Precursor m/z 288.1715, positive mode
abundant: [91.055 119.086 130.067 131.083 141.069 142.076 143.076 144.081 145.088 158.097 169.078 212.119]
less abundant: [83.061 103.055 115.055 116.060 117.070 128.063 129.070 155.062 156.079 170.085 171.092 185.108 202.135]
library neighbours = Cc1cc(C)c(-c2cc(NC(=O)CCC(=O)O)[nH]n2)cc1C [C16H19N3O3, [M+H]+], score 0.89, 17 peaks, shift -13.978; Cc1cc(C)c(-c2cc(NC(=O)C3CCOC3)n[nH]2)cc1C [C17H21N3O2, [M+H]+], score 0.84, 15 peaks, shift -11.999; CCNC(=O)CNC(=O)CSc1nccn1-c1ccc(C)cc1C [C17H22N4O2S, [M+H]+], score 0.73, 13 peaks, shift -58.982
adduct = [M+H-H2O]+
candidate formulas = C9H23N9OS (+0.5 ppm), C14H28NO4P (-2.6 ppm), C16H23N3O3 (+2.8 ppm); 16 CHNOPSFCl formulas within 10 ppm
formula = C16H23N3O3
fragments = 158.097 C11H12N+; 144.081 C10H10N+; 91.055 C7H7+
smiles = Cc1cccc(NC2CCN(CC(=O)NCC(=O)O)CC2)c1
instrument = Bruker timsTOF Pro 2
collision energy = 60 eV
ccs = 178.3
